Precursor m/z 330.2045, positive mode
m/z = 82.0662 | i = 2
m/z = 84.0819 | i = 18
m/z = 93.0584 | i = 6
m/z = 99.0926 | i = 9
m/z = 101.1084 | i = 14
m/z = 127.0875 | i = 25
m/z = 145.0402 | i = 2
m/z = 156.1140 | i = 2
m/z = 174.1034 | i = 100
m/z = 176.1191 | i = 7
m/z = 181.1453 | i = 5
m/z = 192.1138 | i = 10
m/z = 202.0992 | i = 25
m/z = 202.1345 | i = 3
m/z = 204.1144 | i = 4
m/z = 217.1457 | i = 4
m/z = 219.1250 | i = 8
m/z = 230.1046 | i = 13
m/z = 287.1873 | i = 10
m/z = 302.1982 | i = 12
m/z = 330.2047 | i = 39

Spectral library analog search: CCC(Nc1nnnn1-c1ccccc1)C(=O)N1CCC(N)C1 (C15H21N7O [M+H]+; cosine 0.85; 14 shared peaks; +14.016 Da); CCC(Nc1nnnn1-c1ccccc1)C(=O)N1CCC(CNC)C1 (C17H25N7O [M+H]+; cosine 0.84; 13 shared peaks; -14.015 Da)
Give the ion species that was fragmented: [M+H]+
Neutral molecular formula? C16H23N7O
Unsaturation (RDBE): 9
Q: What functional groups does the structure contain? amide, primary amine, benzene ring, piperidine
SMILES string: CCC(Nc1nnnn1-c1ccccc1)C(=O)N1CCCC(N)C1
Compound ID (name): 1-(3-aminopiperidin-1-yl)-2-[(1-phenyl-1H-1,2,3,4-tetrazol-5-yl)amino]butan-1-one
Which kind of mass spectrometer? Bruker timsTOF Pro 2
Collision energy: 20 eV
CCS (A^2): 180.1
